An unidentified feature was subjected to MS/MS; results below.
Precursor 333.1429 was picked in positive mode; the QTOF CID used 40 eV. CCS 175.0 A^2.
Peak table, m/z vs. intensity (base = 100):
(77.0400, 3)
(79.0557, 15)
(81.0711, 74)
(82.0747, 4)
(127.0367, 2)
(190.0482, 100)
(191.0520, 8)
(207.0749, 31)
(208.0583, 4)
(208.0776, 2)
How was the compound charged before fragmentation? [M+H]+. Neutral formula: C15H19F3N2O3. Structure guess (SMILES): O=C(NCc1cccc(OCC(F)(F)F)n1)C1CCC(O)CC1.
